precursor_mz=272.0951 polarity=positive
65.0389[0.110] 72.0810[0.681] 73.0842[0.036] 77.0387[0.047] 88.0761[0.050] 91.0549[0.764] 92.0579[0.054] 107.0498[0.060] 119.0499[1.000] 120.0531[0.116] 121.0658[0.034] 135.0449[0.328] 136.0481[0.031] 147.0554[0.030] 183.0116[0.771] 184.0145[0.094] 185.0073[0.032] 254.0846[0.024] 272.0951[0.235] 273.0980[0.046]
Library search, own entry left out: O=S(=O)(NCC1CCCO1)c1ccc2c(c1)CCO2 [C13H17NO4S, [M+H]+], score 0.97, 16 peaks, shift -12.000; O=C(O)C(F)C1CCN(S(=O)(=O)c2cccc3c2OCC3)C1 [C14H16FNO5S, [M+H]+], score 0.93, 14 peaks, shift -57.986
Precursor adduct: [M+H]+
Which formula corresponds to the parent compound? C12H17NO4S
Identify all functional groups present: alcohol, sulfonamide, benzene ring
Report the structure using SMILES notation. CCN(CCO)S(=O)(=O)c1ccc2c(c1)CCO2
Which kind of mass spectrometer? Bruker timsTOF Pro 2
Collision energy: stepped 20/40/60 eV
CCS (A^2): 155.4
